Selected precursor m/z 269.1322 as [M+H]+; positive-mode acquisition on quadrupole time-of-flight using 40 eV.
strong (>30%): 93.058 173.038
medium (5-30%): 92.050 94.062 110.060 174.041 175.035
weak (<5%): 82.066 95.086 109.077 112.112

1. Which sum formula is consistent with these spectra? C13H20N2O2S
2. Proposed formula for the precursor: C13H21N2O2S+
3. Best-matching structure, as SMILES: CCC1CCCC1NS(=O)(=O)c1ccc(C)nc1
